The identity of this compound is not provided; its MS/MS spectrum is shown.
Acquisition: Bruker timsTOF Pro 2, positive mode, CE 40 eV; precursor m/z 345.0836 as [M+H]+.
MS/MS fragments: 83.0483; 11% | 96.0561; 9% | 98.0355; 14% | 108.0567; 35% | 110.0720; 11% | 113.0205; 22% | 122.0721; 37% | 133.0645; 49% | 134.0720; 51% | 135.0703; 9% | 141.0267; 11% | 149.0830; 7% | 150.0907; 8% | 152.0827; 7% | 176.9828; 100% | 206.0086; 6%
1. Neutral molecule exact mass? 344.0755
2. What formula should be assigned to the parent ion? C13H15F2N4O3S+
3. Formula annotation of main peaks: 176.9828 C6H3F2O2S+, 113.0205 C6H3F2+, 83.0483 C5H7O+
4. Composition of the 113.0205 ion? C6H3F2+
5. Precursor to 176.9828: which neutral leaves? C7H12N4O
6. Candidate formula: C13H14F2N4O3S
7. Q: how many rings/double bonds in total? 8
8. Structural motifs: sulfonamide, benzene ring, aryl fluoride
9. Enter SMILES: O=S(=O)(NCC1CCC(c2ncn[nH]2)O1)c1cccc(F)c1F
